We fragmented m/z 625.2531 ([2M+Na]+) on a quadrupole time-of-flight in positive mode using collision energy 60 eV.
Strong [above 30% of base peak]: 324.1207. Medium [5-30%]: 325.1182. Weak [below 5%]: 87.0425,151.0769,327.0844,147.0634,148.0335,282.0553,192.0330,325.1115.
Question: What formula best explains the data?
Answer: C17H19NO4
Question: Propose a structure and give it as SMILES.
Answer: O=C(NCC1CCCC(O)C1)c1cc2ccccc2c(=O)o1
